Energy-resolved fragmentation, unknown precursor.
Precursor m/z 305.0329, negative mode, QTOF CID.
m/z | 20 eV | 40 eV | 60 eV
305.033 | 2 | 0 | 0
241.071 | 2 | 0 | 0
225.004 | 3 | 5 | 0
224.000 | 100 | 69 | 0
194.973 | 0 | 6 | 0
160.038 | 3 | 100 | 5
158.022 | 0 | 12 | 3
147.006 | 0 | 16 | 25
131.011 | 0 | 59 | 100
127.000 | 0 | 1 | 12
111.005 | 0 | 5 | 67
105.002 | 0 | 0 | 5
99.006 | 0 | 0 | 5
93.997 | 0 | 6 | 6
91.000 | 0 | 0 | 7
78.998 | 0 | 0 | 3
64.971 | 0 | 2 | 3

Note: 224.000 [C7H5F3NO2S-] is the top peak at low CE, replaced by 131.011 [C6H2F3-] once the energy is high.
Q: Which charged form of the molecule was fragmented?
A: [M-H]-
Q: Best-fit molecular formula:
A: C10H9F3N4O2S
Q: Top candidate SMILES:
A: CN(Cc1nnc[nH]1)S(=O)(=O)c1cc(F)c(F)c(F)c1
Q: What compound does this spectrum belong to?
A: 3,4,5-trifluoro-N-methyl-N-[(4H-1,2,4-triazol-3-yl)methyl]benzene-1-sulfonamide
